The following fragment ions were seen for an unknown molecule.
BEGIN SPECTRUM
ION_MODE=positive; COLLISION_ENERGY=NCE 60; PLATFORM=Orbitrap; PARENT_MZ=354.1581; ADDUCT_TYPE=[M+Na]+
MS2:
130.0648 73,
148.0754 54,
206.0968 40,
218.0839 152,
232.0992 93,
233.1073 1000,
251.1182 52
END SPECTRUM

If [M+Na]+ is correct, the neutral compound is 354.1581 - 22.9892 = 331.1689 Da.
Formula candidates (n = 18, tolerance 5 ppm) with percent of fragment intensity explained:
C21H21N3O +1.3 ppm, 100%
C13H25N5O3S +3.2 ppm, 95%
C19H26NO2P -3.7 ppm, 97%
C20H26ClNO -4.3 ppm, 97%
Top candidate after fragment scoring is C21H21N3O at +1.3 ppm with RDBE 13.
My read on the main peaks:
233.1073 C16H13N2+, loss of C5H8NNaO
232.0992 C16H12N2+, loss of C5H9NNaO
218.0839 C15H10N2+, loss of C6H11NNaO
ID: Cc1ccc2nc(C(=O)N3CCCC3)cc(Nc3ccccc3)c2c1  FORMULA: C21H21N3O
